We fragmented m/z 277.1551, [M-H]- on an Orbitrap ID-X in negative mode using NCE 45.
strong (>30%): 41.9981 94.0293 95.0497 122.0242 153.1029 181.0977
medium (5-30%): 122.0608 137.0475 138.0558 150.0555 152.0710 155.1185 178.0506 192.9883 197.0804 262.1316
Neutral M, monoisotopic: 278.1630. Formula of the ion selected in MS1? C15H21N2O3-. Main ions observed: 262.1316 C14H18N2O3-; 181.0977 C9H13N2O2-; 153.1029 C8H13N2O-; 137.0475 C7H7NO2-; 122.0242 C6H4NO2-; 95.0497 C6H7O-; 94.0293 C5H4NO-; 41.9981 CNO-. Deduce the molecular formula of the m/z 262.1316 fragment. C14H18N2O3-. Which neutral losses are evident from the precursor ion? CH3 (a methyl radical) to 262.1316. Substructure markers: 41.9981 = cyanate. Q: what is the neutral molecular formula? C15H22N2O3. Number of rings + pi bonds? 6. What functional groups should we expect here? amide; furan. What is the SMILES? c1(C)occ(C)c1C(=O)NCC(=O)NC1CCCCC1.
